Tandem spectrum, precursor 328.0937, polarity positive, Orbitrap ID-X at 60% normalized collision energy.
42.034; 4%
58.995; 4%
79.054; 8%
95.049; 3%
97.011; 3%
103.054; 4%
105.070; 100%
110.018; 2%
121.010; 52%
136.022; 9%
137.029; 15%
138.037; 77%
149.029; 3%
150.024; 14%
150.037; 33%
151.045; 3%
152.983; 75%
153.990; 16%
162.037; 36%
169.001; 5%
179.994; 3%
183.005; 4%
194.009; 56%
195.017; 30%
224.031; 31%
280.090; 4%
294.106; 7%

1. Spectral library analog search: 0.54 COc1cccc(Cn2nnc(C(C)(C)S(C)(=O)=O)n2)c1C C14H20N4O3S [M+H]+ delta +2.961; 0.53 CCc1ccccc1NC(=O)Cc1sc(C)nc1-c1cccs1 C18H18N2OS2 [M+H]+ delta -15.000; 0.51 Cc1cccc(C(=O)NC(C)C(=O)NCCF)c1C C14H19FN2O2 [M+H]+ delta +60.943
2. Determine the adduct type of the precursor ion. [M+H]+
3. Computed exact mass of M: 327.0864
4. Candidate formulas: C17H17N3S2 (+0.1 ppm), C13H20ClF2NO2S (-2.2 ppm), C14H15F2N3O2S (+3.4 ppm), C14H10FN7O2 (-4.8 ppm); 32 CHNOPSFCl formulas within 5 ppm
5. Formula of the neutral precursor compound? C17H17N3S2
6. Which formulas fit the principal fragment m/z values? 224.031 C9H10N3S2+, 121.010 C7H5S+, 105.070 C8H9+
7. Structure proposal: Cc1nc(C)c(-c2ccc(SCc3ccccc3C)nn2)s1
